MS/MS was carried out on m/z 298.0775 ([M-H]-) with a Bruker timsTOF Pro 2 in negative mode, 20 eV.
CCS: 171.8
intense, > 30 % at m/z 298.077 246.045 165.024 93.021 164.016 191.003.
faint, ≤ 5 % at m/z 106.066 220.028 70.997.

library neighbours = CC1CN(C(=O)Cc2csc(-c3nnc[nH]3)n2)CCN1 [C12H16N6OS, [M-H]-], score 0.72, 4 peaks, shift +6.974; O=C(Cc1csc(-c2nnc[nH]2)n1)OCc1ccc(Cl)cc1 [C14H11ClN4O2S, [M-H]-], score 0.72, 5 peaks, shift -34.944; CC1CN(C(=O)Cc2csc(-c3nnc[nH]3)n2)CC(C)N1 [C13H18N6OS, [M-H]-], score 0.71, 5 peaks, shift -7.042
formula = C14H13N5OS
smiles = n1c(CC(=O)N(CC#C)CC#CC)csc1-c1nnc[nH]1
